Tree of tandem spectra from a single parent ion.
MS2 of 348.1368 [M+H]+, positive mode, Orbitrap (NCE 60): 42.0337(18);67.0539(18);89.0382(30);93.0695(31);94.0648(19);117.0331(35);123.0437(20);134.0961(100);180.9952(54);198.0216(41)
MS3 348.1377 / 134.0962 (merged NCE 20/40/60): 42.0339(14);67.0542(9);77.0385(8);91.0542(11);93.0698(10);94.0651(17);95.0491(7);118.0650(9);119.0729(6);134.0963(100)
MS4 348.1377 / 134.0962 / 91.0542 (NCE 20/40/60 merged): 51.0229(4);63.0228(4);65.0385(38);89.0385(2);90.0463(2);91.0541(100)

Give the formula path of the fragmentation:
C17H22N3O3S+, minus C8H10N2O3S gives C9H12N+, minus C2H5N gives C7H7+
Formula	C17H21N3O3S
Smiles	Cc1c(C(=O)N2CCCC2c2cccn2C)cccc1S(N)(=O)=O
